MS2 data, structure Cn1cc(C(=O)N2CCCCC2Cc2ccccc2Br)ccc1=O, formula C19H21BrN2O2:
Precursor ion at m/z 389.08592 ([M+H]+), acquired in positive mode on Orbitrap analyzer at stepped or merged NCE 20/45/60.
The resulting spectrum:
mz 84.08062 relInt 86
mz 109.05209 relInt 32
mz 110.05990 relInt 10
mz 136.03914 relInt 100
mz 138.05486 relInt 82
mz 168.96477 relInt 12
mz 252.03814 relInt 35
mz 389.08561 relInt 61
